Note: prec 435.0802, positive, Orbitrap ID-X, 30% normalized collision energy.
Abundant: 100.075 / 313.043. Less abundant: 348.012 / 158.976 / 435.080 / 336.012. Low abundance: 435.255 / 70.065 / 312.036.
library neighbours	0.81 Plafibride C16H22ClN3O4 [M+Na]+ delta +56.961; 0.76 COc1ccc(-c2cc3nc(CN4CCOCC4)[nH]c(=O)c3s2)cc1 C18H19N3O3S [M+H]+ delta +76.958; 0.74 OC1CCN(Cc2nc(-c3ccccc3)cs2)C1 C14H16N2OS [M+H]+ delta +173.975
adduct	[M+H]+
neutral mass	434.0735
candidate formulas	C19H19F4O3PS (+0.1 ppm), C20H20Cl2N4OS (-1.3 ppm), C17H15ClN6O6 (-2.8 ppm), C14H14F3N6O5P (+3.2 ppm); 173 CHNOPSFCl formulas within 5 ppm
formula	C20H20Cl2N4OS
fragments	348.012 C16H12Cl2N3S+; 336.012 C15H12Cl2N3S+; 158.976 C7H5Cl2+; 100.075 C5H10NO+
diagnostic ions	100.075 = methylene-morpholinium
rdbe	12
groups	tertiary amine, thioether, benzene ring, morpholine, aryl chloride
smiles	Clc1cccc(Cl)c1CSc1nnc(CN2CCOCC2)n1-c1ccccc1
